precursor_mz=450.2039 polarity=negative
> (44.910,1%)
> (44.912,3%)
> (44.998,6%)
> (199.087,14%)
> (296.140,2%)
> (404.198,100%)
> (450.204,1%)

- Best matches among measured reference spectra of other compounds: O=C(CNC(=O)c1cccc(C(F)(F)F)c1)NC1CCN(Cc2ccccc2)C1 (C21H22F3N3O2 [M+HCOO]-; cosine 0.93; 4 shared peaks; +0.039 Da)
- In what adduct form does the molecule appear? [M+HCOO]-
- Give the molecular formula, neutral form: C24H27N3O3
- Fragment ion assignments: 404.198 C24H26N3O3-, 199.087 C12H11N2O-
- Neutral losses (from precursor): CH2O2 (formic acid from the adduct) to 404.198
- In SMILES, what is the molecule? CC(C)(COCc1ccccc1)NC(=O)Nc1ccc(=O)n(Cc2ccccc2)c1
- Which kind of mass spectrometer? Orbitrap ID-X
- Collision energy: NCE 15%
